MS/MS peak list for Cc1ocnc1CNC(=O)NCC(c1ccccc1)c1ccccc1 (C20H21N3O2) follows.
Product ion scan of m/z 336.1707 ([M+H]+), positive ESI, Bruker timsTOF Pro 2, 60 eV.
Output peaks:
strong (>30%): 96.0446
medium (5-30%): 69.0335 77.0385 103.0547 165.0699 166.0768
weak (<5%): 178.0778 179.0869
